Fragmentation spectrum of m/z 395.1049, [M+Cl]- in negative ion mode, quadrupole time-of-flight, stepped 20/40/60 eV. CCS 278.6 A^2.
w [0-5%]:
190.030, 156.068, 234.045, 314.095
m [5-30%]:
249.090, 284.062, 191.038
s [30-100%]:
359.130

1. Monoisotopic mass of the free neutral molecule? 360.1353
2. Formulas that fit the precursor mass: C18H21ClN4O2 (+0.5 ppm), C11H23F2N4O5P (-5.3 ppm), C13H27ClFN2O4P (-7.2 ppm), C13H18F6N4O (-8.3 ppm), C10H22ClFN6O5 (+8.5 ppm); 90 CHNOPSFCl formulas within 10 ppm
3. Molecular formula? C18H21ClN4O2
4. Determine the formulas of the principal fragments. 359.130 C18H20ClN4O2-; 191.038 C10H8ClN2-
5. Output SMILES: [nH]1c(-c2cccc(Cl)c2)nc(C(=O)N2CC3OCCN(C)C3C2)c1C
